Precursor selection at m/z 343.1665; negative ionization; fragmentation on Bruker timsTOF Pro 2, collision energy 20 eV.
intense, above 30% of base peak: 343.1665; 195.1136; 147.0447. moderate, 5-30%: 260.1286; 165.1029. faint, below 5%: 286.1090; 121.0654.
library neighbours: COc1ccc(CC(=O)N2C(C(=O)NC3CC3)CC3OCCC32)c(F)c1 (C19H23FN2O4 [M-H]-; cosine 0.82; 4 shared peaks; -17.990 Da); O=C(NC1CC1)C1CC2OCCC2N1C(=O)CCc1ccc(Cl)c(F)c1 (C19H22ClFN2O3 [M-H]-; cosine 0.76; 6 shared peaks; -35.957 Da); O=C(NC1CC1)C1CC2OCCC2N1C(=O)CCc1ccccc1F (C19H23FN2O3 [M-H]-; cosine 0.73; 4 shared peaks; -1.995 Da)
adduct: [M-H]-
candidate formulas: C19H24N2O4 (+0.5 ppm), C16H25FN2O5 (-2.8 ppm), C9H26Cl2N10 (+5.5 ppm), C11H25FN4O7 (+8.9 ppm), C16H28N2O4S (-9.3 ppm); 51 CHNOPSFCl formulas within 10 ppm
formula: C19H24N2O4
smiles: Cc1ccc(CC(=O)N2C(C(=O)NC3CC3)CC3OCCC32)cc1O
